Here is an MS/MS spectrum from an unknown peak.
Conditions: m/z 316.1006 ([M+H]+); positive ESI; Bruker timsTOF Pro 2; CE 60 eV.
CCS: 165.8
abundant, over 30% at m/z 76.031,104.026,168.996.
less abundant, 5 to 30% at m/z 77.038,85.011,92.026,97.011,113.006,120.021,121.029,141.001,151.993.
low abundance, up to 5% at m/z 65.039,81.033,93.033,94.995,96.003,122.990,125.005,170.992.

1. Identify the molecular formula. C17H17NO3S
2. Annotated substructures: amide, benzene ring
3. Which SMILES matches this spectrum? CCS(=O)(=O)c1ccccc1C(=O)N1CCc2ccccc21
4. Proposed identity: 1-[2-(ethanesulfonyl)benzoyl]-2,3-dihydro-1H-indole
